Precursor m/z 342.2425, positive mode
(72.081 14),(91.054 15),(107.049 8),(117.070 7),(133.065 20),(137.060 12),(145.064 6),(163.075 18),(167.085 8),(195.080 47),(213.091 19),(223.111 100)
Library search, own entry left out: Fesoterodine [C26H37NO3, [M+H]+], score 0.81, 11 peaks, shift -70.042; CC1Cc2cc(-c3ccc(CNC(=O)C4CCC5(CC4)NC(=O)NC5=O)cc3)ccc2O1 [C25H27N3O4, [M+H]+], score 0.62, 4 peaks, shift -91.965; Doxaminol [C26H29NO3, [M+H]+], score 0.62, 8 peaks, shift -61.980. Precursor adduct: [M+H]+. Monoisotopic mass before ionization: 341.2355. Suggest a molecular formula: C22H31NO2. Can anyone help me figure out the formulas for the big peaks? 223.111 C16H15O+; 195.080 C14H11O+; 133.065 C9H9O+. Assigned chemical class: Benzenoids > Benzene and substituted derivatives > Diphenylmethanes. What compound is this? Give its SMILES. CC(C)N(CCC(c1ccccc1)c1cc(CO)ccc1O)C(C)C. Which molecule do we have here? Desfesoterodine. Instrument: Orbitrap ID-X. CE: 45% (normalized).
